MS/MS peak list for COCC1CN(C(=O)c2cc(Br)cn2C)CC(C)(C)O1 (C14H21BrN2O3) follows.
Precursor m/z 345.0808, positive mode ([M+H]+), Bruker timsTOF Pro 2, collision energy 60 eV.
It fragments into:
High (>30%) at m/z 79.0421 [C5H5N+], 130.9495, 157.9603 [C5H5BrN+], 185.9553 [C6H5BrNO+].
Mid (5-30%) at m/z 78.0346 [C5H4N+], 116.9340, 120.0813.
Low (<5%) at m/z 94.0645 [C6H8N+], 107.0373 [C6H5NO+], 134.0964, 171.9764.
Ion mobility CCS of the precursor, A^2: 169.0
